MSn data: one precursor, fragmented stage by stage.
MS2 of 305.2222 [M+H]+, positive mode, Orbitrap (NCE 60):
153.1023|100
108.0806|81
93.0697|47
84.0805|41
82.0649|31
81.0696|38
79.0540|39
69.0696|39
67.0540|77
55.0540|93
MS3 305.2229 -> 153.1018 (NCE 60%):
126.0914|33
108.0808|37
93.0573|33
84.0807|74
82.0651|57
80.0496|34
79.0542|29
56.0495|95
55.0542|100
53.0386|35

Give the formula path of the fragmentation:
C18H29N2O2+ -(C10H16O)-> C8H13N2O+
FORMULA: C18H28N2O2
SMILES: c1ncc(C2CCN(C(=O)CCC3CCCCCC3)CC2)o1
